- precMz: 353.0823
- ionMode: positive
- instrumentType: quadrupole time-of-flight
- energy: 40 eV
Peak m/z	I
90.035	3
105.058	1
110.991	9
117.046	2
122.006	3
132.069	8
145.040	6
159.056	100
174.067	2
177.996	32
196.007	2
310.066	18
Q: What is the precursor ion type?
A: [M+H]+
Q: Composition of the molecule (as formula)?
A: C16H12N6O2S
Q: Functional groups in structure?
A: amide; benzene ring; thiophene
Q: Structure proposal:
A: Cn1nnnc1-c1cccc(NC(=O)c2cc(-c3cccs3)on2)c1
